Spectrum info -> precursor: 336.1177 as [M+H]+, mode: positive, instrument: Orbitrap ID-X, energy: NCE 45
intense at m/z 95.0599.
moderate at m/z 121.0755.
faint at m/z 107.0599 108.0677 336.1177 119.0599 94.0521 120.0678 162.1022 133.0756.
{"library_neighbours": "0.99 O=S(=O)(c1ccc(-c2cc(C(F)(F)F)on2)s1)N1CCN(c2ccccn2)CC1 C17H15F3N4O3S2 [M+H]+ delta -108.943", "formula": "C16H18FN3O2S", "fragments": "121.0755 C7H9N2+; 107.0599 C6H7N2+; 95.0599 C5H7N2+", "smiles": "c1(S(=O)(=O)N2CCN(c3ccccn3)CC2)ccc(F)c(C)c1"}
